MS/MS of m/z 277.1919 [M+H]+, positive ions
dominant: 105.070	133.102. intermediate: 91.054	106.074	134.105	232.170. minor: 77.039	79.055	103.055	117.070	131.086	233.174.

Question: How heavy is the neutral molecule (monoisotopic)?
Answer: 276.1838
Question: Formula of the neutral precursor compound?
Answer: C16H24N2O2
Question: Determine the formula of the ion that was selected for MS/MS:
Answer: C16H25N2O2+
Question: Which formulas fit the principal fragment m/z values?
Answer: 133.102 C10H13+; 105.070 C8H9+; 91.054 C7H7+
Question: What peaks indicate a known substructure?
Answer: 91.054 = benzyl/tropylium; 77.039 = phenyl
Question: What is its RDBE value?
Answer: 6
Question: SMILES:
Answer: CCc1ccc(CCN2CCOC(C)C2C(N)=O)cc1
Question: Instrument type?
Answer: Bruker timsTOF Pro 2
Question: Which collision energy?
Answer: 40 eV
Question: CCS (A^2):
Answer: 164.4
